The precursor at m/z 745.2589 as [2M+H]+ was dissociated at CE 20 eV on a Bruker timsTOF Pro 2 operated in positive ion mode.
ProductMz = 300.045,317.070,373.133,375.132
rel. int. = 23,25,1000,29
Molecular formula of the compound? C18H20N4O3S
Which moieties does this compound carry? amide, aniline nitrogen, sulfonamide, benzene ring, pyridine
Putative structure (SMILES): CC(C)(C)NC(=O)c1ccc(NS(=O)(=O)c2c[nH]c3ncccc23)cc1
